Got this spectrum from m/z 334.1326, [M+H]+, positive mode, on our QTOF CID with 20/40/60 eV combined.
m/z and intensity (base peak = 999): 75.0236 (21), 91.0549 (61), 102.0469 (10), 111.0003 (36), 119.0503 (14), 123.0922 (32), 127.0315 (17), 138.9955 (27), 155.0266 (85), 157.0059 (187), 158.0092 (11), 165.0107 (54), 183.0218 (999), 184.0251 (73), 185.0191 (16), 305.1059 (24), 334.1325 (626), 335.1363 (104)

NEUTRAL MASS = 333.1244
FORMULA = C17H20ClN3O2
SMILES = c1cnc2n1CCCC2CNCc1cc(Cl)c2c(c1)OCCO2
